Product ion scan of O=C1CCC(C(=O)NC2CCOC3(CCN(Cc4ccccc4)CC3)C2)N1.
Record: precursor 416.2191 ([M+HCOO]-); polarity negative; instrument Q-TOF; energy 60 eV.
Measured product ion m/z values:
Strong:
82.0302 [C4H4NO-] 109.0409 [C5H5N2O-] 127.0509 [C5H7N2O2-] 153.0658 [C7H9N2O2-] 181.0982 [C9H13N2O2-] 314.1879 [C18H24N3O2-] 370.2142 [C21H28N3O3-]
Medium:
98.0241 [C4H4NO2-] 112.0392 [C5H6NO2-] 126.0553 [C6H8NO2-] 140.0712 [C7H10NO2-] 341.1737
